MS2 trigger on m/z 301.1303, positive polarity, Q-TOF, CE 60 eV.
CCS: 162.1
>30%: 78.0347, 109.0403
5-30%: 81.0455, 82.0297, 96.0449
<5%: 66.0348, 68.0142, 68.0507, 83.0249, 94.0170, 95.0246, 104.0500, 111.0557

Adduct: [M+H]+. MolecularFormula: C15H16N4O3. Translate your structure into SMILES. c1cccc(OC2CCN(C(=O)c3ccnc(OC)n3)C2)n1.
